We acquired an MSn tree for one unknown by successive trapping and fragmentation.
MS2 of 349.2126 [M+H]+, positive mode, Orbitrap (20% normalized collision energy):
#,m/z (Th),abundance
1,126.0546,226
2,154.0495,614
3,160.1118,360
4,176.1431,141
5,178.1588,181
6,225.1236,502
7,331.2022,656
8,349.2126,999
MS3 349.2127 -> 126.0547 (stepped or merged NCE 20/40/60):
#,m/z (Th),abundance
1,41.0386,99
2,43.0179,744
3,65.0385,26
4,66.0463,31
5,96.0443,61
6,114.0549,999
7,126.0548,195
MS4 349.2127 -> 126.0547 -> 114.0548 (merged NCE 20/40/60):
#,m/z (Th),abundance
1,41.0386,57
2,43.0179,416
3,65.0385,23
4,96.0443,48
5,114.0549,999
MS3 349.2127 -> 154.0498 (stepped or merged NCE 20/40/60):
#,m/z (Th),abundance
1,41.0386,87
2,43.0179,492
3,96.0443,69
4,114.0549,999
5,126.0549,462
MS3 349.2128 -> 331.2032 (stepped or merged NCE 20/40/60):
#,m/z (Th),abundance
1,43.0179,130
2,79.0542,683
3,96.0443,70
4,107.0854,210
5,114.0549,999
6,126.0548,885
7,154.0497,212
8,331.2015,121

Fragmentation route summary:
C19H29N2O4+ -(C13H21NO2)-> C6H8NO2+ -(C)-> C5H8NO2+
C19H29N2O4+ -(C12H21NO)-> C7H8NO3+
C19H29N2O4+ -(H2O)-> C19H27N2O3+
{"formula": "C19H28N2O4", "smiles": "C1C2CCC1C1(C2)CN(C(=O)COCc2cc(C)on2)CC(C)(C)O1"}
